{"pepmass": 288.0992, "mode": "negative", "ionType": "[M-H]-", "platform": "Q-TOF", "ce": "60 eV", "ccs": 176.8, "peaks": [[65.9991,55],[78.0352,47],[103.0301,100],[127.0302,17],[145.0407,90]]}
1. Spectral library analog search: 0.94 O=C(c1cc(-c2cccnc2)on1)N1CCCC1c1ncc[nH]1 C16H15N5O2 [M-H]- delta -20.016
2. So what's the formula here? C14H15N3O4
3. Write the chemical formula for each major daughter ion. 145.0407 C8H5N2O-; 78.0352 C5H4N-; 65.9991 C3NO-
4. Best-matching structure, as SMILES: CC(C)C(NC(=O)c1cc(-c2cccnc2)on1)C(=O)O
